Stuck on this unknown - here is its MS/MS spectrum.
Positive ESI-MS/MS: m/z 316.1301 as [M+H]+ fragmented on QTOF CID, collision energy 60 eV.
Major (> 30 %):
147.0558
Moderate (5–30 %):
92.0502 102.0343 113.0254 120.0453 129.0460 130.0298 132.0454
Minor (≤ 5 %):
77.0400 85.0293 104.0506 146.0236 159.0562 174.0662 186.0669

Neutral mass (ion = [M+H]+): 316.1301 - 1.0073 = 315.1228 Da.
Candidate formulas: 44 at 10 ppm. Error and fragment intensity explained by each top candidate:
C9H17N9O2S +0.7 ppm, 98%
C16H17N3O4 +2.9 ppm, 100%
C14H14FN7O -5.0 ppm, 98%
C10H18N7O3P +6.2 ppm, 100%
C9H14FN9O3 +7.8 ppm, 100%
Result: C16H17N3O4 (+2.9 ppm, RDBE 10). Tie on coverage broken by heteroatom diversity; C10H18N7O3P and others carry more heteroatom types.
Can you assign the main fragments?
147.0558 C8H7N2O+, loss of C8H11NO3
132.0454 C8H6NO+, loss of C8H12N2O3
130.0298 C8H4NO+, loss of C8H14N2O3
129.0460 C8H5N2+, loss of C8H13NO4
120.0453 C7H6NO+, loss of C9H12N2O3
113.0254 C5H5O3+, loss of C11H13N3O
92.0502 C6H6N+, loss of C10H12N2O4
Fragments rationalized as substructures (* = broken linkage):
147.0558 *c1nc2ccccc2c(=O)[nH]1
113.0254 *C(=O)C1CC1C(=O)O
Everything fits 2-{ethyl[(4-oxo-3,4-dihydroquinazolin-2-yl)methyl]carbamoyl}cyclopropane-1-carboxylic acid, C16H17N3O4, SMILES CCN(Cc1nc2ccccc2c(=O)[nH]1)C(=O)C1CC1C(=O)O.
